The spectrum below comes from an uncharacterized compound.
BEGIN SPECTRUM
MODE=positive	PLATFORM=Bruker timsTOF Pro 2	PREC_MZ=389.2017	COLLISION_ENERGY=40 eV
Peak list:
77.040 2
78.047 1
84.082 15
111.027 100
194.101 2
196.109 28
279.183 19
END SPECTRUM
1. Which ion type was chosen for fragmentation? [M+H]+
2. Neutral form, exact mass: 388.1933
3. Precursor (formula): C20H29N4O2S+
4. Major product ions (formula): 279.183 C14H23N4O2+, 196.109 C9H14N3O2+, 111.027 C6H7S+, 84.082 C5H10N+
5. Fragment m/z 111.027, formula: C6H7S+
6. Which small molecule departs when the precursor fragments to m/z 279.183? C6H6S
7. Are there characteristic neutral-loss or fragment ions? 84.082 = tetrahydropyridinium (piperidine type)
8. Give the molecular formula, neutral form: C20H28N4O2S
9. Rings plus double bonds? 9
10. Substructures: alcohol; tertiary amine; aniline nitrogen; piperidine; thiophene
11. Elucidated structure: Cc1ccc(CN2CCCC(n3ncc(N4CCC(O)CC4)cc3=O)C2)s1
